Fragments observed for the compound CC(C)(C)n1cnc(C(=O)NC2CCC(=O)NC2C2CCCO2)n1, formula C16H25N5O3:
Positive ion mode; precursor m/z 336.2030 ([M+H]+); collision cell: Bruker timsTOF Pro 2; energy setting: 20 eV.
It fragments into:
113.0463 2
168.1023 6
211.1081 2
262.1302 48
280.1410 100
318.1927 6
336.2034 14
